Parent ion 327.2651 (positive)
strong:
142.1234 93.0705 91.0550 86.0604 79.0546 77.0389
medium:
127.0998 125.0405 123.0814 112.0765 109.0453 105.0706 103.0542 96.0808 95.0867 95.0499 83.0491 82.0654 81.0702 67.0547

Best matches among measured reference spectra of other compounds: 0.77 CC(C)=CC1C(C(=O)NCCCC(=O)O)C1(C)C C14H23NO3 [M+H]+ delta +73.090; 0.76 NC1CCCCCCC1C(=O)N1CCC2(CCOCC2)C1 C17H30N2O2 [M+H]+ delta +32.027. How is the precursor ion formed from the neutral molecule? [M+H]+. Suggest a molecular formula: C18H34N2O3. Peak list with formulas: 142.1234 C8H16NO+, 93.0705 C7H9+, 91.0550 C7H7+, 79.0546 C6H7+, 77.0389 C6H5+. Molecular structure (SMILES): CC(C)(CNC1CC(OCC)C12CCOCC2)N1CCOCC1. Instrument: Bruker timsTOF Pro 2. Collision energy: 60 eV. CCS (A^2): 178.9.
